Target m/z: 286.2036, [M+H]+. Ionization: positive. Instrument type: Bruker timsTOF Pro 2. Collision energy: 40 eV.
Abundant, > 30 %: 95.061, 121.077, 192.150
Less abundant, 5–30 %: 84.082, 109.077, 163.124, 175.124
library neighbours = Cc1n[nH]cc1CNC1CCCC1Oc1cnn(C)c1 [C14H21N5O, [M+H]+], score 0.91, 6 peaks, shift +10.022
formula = C16H23N5
fragments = 192.150 C11H18N3+; 175.124 C11H15N2+; 163.124 C10H15N2+; 121.077 C7H9N2+; 109.077 C6H9N2+; 95.061 C5H7N2+; 84.082 C5H10N+
smiles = Cc1ccnc(NCC2CCN(Cc3c[nH]nc3C)C2)c1
